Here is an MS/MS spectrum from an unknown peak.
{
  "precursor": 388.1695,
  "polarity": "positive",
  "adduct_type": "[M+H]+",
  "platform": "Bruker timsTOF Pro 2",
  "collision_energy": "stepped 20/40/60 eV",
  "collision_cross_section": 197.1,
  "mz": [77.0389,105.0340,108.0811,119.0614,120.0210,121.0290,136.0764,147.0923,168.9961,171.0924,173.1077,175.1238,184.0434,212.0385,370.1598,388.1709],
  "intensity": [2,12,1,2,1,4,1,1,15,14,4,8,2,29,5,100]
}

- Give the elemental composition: C20H25N3O3S
- What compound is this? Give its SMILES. CN(C)S(=O)(=O)c1cccc(C(=O)Nc2ccccc2N2CCCCC2)c1
